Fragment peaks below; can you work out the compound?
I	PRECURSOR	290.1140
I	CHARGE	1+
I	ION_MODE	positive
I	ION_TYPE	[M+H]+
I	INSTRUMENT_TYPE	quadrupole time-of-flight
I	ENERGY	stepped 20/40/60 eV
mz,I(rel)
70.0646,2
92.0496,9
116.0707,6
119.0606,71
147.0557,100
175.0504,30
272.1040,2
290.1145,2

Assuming [M+H]+, what neutral mass results? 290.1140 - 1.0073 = 289.1067 Da.
The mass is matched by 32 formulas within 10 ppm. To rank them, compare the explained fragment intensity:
C14H15N3O4 +1.6 ppm, 100%
C12H20NO5P -4.1 ppm, 100%
C13H20ClNO4 -4.7 ppm, 100%
C8H16N7O3P +5.2 ppm, 100%
C12H12FN7O -7.0 ppm, 100%
Equal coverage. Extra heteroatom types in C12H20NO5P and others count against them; C14H15N3O4 stands (+1.6 ppm, RDBE 9).
Fragments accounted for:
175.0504 C9H7N2O2+, loss of C5H9NO2
147.0557 C8H7N2O+, loss of C6H9NO3
119.0606 C7H7N2+, loss of C7H9NO4
116.0707 C5H10NO2+, loss of C9H6N2O2
92.0496 C6H6N+, loss of C8H10N2O4
Answer: C14H15N3O4, O=C(O)CN(C(=O)Cn1c(=O)[nH]c2ccccc21)C1CC1
